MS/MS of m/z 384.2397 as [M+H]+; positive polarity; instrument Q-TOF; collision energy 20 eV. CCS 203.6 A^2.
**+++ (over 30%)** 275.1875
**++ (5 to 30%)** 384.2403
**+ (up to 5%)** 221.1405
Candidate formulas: C21H29N5O2 (+0.8 ppm), C16H30ClN9 (+3.0 ppm), C19H34N3O3P (-3.5 ppm), C20H33NO6 (+4.3 ppm), C19H28F3N5 (+7.2 ppm); 34 CHNOPSFCl formulas within 10 ppm
What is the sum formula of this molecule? C21H29N5O2
Can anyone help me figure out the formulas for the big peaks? 275.1875 C15H23N4O+
Give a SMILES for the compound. Cc1cnccc1OC1CCN(c2cc(N3CCCC(CO)C3)ncn2)CC1
